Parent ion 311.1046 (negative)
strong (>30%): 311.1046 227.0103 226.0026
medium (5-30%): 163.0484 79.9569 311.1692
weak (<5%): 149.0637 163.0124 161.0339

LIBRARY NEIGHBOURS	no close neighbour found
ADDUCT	[M-H]-
FORMULA	C12H19F3N2O2S
GROUPS	sulfone; pyrazole; trifluoromethyl
SMILES	CC(C)C(C)(C)S(=O)(=O)Cc1cc(C(F)(F)F)nn1C
INSTRUMENT	Orbitrap ID-X
COLLISION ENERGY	20% (normalized)
